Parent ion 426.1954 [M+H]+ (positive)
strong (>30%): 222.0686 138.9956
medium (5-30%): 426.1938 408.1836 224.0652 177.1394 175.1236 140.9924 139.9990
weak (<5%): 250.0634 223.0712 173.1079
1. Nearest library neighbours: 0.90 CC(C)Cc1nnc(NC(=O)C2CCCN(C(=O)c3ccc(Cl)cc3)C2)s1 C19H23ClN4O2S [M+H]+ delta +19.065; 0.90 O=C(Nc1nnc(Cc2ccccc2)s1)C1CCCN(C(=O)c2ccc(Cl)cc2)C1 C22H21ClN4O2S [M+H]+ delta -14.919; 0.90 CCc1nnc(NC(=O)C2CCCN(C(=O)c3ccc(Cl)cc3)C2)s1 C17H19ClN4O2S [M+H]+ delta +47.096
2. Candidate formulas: C16H26F3N5O5 (-1.1 ppm), C24H28ClN3O2 (+2.6 ppm), C21H28FNO7 (+7.4 ppm); 121 CHNOPSFCl formulas within 10 ppm
3. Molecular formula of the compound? C24H28ClN3O2
4. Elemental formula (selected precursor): C24H29ClN3O2+
5. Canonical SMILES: O=C(Nc1ccccc1N1CCCCC1)C1CCN(C(=O)c2ccc(Cl)cc2)CC1
6. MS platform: Bruker timsTOF Pro 2
7. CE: 40 eV
8. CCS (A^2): 199.5
